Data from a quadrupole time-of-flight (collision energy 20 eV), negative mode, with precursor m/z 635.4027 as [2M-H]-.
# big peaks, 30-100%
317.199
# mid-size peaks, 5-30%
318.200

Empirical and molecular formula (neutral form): C17H26N4O2
Interpreted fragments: 317.199 C17H25N4O2-
Compute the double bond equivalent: 7
